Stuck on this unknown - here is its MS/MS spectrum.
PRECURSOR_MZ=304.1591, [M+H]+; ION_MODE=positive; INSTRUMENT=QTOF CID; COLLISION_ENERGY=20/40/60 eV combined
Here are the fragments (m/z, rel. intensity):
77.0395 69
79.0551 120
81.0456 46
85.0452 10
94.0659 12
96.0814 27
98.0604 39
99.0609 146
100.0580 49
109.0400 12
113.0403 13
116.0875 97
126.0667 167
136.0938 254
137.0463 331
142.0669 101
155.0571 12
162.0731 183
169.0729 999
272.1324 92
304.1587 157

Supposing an [M+H]+ ion, M works out to 304.1591 - 1.0073 = 303.1518 Da.
Candidate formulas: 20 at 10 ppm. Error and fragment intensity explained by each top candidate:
C12H19F2N5O2 +3.8 ppm, 98%
C14H25NO4S +4.6 ppm, 49%
C7H20ClF2N9 +6.6 ppm, 61%
C15H18FN5O +7.5 ppm, 53%
C11H21N5O5 -8.1 ppm, 54%
m/z 272.1324 unexplained by C7H20ClF2N9; explained by C12H19F2N5O2 as C11H16F2N5O+.
Most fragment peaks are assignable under C12H19F2N5O2, so it is kept (+3.8 ppm, RDBE 5).
With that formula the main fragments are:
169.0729 C6H9N4O2+, loss of C6H11F2N
162.0731 C7H10F2NO+, loss of C5H10N4O
137.0463 C5H5N4O+, loss of C7H15F2NO
136.0938 C6H12F2N+, loss of C6H8N4O2
126.0667 C5H8N3O+, loss of C7H12F2N2O
116.0875 C6H11FN+, loss of C6H9FN4O2
99.0609 C6H8F+, loss of C6H12FN5O2
Matched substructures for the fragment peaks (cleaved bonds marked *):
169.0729 *C(=O)NCc1nnc(COC)[nH]1
162.0731 *C(=O)N1CCC(F)(F)C(C)C1
137.0463 *Cc1nnc(CNC(*)=O)[nH]1
136.0938 *N1CCC(F)(F)C(C)C1
The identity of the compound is COCc1nnc(CNC(=O)N2CCC(F)(F)C(C)C2)[nH]1, formula C12H19F2N5O2.
